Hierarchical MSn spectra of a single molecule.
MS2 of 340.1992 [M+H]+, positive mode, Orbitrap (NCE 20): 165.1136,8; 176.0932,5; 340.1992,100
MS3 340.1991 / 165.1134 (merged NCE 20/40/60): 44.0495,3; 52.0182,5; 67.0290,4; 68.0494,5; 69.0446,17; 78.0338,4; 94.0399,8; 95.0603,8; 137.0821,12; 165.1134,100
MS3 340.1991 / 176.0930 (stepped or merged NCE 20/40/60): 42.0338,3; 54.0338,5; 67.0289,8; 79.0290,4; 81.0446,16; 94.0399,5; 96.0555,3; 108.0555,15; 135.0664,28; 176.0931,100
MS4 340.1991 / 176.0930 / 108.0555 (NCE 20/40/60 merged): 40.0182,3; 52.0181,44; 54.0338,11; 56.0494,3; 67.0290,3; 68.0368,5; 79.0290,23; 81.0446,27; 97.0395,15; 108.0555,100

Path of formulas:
C16H22N9+, minus C8H9N5 gives C8H13N4+
C16H22N9+, minus C8H12N4 gives C8H10N5+, minus C3H4N2 gives C5H6N3+
Formula	C16H21N9
Smiles	CCNc1ccnc(N2CCN(c3nccn4c(C)nnc34)CC2)n1
